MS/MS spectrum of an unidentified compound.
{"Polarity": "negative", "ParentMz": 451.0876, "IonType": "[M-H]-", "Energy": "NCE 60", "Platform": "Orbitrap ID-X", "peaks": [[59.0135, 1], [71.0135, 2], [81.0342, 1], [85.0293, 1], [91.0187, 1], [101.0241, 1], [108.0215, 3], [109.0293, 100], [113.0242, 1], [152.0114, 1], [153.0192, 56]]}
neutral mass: 452.0955
fragments: 153.0192 C7H5O4-; 109.0293 C6H5O2-; 108.0215 C6H4O2-
formula: C20H20O12
rdbe: 11
class: Benzene and substituted derivatives / Benzoic acids and derivatives
smiles: O=C(OCC1OC(OC(=O)c2ccc(O)c(O)c2)C(O)C(O)C1O)c1ccc(O)c(O)c1
